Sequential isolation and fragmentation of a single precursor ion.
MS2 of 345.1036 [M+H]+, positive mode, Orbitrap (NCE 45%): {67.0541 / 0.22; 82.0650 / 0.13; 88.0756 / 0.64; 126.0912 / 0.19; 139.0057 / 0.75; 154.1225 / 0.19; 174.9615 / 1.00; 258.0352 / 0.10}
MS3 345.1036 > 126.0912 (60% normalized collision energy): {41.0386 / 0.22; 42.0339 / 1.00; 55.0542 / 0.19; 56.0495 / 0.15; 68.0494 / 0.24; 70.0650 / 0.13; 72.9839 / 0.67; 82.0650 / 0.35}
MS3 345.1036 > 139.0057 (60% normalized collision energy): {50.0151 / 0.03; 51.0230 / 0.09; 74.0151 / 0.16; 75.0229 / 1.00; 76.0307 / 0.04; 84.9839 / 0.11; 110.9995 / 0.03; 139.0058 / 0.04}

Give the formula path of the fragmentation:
C15H22ClN2O3S+ -(C8H10ClNO2S)-> C7H12NO+
Q: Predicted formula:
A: C15H21ClN2O3S
Q: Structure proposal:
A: O=S(=O)(NCC1(N2CCOCC2)CCC1)c1ccccc1Cl
